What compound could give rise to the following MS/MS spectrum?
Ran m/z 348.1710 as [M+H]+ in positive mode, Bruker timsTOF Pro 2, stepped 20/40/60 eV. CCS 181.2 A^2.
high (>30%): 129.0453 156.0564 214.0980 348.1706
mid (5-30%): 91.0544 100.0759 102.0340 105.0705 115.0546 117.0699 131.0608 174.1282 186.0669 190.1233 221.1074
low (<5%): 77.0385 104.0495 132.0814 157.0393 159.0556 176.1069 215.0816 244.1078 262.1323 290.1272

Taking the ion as [M+H]+, the neutral mass is 348.1710 - 1.0073 = 347.1637 Da.
Only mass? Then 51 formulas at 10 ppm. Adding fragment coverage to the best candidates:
C21H21N3O2 +1.0 ppm, 99%
C18H22FN3O3 -2.3 ppm, 98%
C16H22ClN7 +3.5 ppm, 94%
C14H18FN9O +5.4 ppm, 99%
Equal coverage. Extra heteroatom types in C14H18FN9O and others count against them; C21H21N3O2 stands (+1.0 ppm, RDBE 13).
My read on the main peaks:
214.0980 C12H12N3O+, loss of C9H10O
190.1233 C12H16NO+, loss of C9H6N2O
174.1282 C12H16N+, loss of C9H6N2O2
156.0564 C9H6N3+, loss of C12H16O2
131.0608 C8H7N2+, loss of C13H15NO2
129.0453 C8H5N2+, loss of C13H17NO2
100.0759 C5H10NO+, loss of C16H12N2O; methylene-morpholinium
Substructure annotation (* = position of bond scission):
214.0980 *CC(C)N(*)C(=O)c1cnc2ccccc2n1
190.1233 *N1C(C)COC(c2ccccc2)C1C
131.0608 *c1cnc2ccccc2n1
129.0453 *c1cnc2ccccc2n1
Compound: c1ccccc1C1OCC(C)N(C(=O)c2cnc3ccccc3n2)C1C; Formula: C21H21N3O2
